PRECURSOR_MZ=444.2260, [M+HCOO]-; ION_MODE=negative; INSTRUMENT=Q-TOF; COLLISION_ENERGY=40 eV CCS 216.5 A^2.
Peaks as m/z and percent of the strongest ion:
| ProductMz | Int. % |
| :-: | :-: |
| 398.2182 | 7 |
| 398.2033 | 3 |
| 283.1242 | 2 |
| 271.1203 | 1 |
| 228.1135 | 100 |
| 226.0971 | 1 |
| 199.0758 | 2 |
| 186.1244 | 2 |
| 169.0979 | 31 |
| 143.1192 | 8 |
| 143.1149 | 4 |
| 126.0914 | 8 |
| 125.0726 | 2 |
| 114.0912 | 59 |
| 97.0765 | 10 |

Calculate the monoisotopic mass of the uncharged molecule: 399.2270. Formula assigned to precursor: C22H30N5O5-. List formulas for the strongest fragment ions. 228.1135 C13H14N3O-; 169.0979 C8H13N2O2-; 143.1192 C7H15N2O-; 114.0912 C6H12NO-; 97.0765 C5H9N2-. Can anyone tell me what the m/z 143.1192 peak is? C7H15N2O-. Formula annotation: C21H29N5O3. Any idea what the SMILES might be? CCC(C)NC(=O)CCNC(=O)N1CCC(c2nc(-c3ccccc3)no2)CC1. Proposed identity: N-(butan-2-yl)-3-{[4-(3-phenyl-1,2,4-oxadiazol-5-yl)piperidine-1-carbonyl]amino}propanamide.
